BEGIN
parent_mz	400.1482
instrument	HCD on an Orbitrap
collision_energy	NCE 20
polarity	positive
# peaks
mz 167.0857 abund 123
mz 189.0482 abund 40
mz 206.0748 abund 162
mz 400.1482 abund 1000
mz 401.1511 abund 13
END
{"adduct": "[M+H]+", "fragments": "206.0748 C10H12N3S+; 189.0482 C10H9N2S+; 167.0857 C13H11+", "formula": "C24H21N3OS", "rdbe": "16", "smiles": "O=C(NCCc1csc(-c2ccncc2)n1)C(c1ccccc1)c1ccccc1"}
